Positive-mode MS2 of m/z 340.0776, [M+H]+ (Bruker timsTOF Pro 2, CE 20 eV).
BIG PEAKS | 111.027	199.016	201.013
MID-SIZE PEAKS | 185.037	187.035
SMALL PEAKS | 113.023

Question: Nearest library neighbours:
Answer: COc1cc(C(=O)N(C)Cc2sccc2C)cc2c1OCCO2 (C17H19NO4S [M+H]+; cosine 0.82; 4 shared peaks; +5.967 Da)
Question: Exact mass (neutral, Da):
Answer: 339.0696
Question: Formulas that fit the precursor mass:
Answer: C16H18ClNO3S (+2.2 ppm), C14H9N7O4 (-3.8 ppm), C15H7F2N7O (+6.8 ppm), C11H10FN7O5 (-7.1 ppm), C11H12F3N3O6 (+7.4 ppm); 94 CHNOPSFCl formulas within 10 ppm
Question: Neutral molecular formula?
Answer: C16H18ClNO3S
Question: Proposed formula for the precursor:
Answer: C16H19ClNO3S+
Question: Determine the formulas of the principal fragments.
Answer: 199.016 C9H8ClO3+, 111.027 C6H7S+
Question: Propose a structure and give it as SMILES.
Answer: c1cc(C)c(CN(C)C(=O)c2cc(Cl)c(OC)c(OC)c2)s1
